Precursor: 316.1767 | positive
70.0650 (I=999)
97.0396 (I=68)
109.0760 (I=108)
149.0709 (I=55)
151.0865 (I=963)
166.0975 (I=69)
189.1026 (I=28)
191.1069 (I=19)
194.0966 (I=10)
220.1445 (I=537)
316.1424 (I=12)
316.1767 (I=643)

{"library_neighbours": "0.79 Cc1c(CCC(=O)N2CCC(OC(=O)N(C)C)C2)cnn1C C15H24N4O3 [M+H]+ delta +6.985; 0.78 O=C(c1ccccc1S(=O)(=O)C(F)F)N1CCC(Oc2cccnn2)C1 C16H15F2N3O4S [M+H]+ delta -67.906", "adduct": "[M+H]+", "formula": "C16H21N5O2", "precursor_ion": "C16H22N5O2+", "fragments": "220.1445 C12H18N3O+, 166.0975 C8H12N3O+, 151.0865 C8H11N2O+, 149.0709 C8H9N2O+, 109.0760 C6H9N2+, 97.0396 C4H5N2O+, 70.0650 C4H8N+", "diagnostic_ions": "70.0650 = pyrrolinium (proline/pyrrolidine immonium)", "groups": "amide, pyrrolidine, pyrazole", "smiles": "c1ccnnc1OC1CCN(C(=O)CCc2c(C)n[nH]c2C)C1", "instrument": "Orbitrap ID-X", "collision_energy": "20% (normalized)"}
